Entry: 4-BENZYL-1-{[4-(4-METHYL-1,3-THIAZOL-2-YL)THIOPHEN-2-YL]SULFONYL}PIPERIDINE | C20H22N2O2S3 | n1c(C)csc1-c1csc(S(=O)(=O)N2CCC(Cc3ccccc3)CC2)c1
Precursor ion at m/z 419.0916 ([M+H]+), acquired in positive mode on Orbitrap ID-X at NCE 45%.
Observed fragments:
# M/Z|norm. int. %
56.0494|15
69.0571|39
82.0650|30
83.0728|13
91.0541|17
131.0854|11
132.0807|12
145.1011|11
162.9705|12
174.1278|92
179.9936|32
181.0015|52
182.0092|77
243.9554|11
355.1296|36
419.0915|100
